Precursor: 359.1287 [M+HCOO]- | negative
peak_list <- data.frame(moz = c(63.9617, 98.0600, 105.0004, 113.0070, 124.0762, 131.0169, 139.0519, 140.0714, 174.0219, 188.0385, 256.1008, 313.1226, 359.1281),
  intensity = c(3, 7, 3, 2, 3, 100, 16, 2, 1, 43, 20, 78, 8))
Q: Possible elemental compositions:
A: C14H19F5O2 (-0.1 ppm), C14H22N2O4S (+1.5 ppm), C15H23O5P (+7.0 ppm), C16H20F2O4 (-7.9 ppm), C10H24ClN4O3P (+9.7 ppm); 47 CHNOPSFCl formulas within 10 ppm
Q: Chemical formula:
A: C14H22N2O4S
Q: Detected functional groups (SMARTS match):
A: amide; sulfone; alkyne
Q: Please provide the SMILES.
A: O=S1(=O)CCN(C(=O)C#CC(C)(C)C)C(CC(=O)NC)C1
Q: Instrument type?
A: Bruker timsTOF Pro 2
Q: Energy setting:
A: stepped 20/40/60 eV
Q: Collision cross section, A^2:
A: 181.6
